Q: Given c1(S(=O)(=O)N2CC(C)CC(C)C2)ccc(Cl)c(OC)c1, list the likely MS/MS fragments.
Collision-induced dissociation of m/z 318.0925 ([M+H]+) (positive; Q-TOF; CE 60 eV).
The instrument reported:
# over 30%
77.0387 [C6H5+]	98.0967 [C6H12N+]	110.9999 [C6H4Cl+]	112.1124 [C7H14N+]	125.9870 [C6H3ClO+]
# 5 to 30%
70.0653 [C4H8N+]	75.0229 [C6H3+]	79.0179	97.9918	107.0131
